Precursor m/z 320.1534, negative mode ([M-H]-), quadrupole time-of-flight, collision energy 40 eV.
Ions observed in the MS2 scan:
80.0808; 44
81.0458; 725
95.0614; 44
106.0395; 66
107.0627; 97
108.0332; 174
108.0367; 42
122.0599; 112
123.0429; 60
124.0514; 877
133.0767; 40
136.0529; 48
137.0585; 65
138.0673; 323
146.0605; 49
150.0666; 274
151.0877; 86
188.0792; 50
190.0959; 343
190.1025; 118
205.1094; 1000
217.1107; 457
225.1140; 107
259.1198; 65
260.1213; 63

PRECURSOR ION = C15H19FN5O2-
FORMULA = C15H20FN5O2
GROUPS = amide, tertiary amine, pyrrolidine, imidazole
SMILES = Cc1cc(CN2CC(F)CC2CNC(=O)c2c[nH]c(C)n2)on1
